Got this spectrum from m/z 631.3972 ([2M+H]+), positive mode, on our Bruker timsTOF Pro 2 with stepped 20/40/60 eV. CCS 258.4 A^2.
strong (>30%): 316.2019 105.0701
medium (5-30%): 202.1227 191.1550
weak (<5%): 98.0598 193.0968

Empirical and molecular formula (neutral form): C18H25N3O2. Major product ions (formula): 316.2019 C18H26N3O2+, 202.1227 C13H16NO+, 191.1550 C12H19N2+, 105.0701 C8H9+. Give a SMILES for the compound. Cc1cccc(CN2CCN(C(=O)C3CCCC(=O)N3)CC2)c1.
